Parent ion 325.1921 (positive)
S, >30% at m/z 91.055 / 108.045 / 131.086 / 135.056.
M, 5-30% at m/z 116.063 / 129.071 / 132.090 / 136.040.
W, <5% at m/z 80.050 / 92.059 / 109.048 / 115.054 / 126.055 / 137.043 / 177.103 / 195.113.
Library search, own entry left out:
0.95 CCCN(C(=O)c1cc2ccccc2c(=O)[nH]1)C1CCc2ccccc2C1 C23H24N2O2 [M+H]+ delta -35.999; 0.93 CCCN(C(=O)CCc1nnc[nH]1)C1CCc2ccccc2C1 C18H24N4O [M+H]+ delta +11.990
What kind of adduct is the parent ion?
[M+H]+
What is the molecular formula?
C20H24N2O2
Assign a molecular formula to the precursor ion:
C20H25N2O2+
MS2 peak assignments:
195.113 C10H15N2O2+, 136.040 C7H6NO2+, 135.056 C7H7N2O+, 131.086 C10H11+, 129.071 C10H9+, 116.063 C9H8+, 108.045 C6H6NO+, 91.055 C7H7+
Assigned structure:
CCCN(C(=O)c1cc(C)cc(O)n1)C1CCc2ccccc2C1
Instrument:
Bruker timsTOF Pro 2
Energy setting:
40 eV
Collision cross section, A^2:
178.0
